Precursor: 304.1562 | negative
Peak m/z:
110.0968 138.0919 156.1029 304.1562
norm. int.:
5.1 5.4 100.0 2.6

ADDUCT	[M-H]-
NEUTRAL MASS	305.1627
CANDIDATE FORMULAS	C17H23NO4 (+2.5 ppm), C15H25F2NOS (+3.2 ppm), C15H28FNS2 (-4.1 ppm), C11H24N5O3P (+5.9 ppm); 18 CHNOPSFCl formulas within 10 ppm
FORMULA	C17H23NO4
PRECURSOR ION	C17H22NO4-
FRAGMENTS	156.1029 C8H14NO2-; 138.0919 C8H12NO-; 110.0968 C7H12N-
RDBE	7
SMILES	COc1ccc(CC(=O)N2CCCCC2CCC(=O)O)cc1
INSTRUMENT	Bruker timsTOF Pro 2
COLLISION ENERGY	20/40/60 eV combined
CCS	183.6
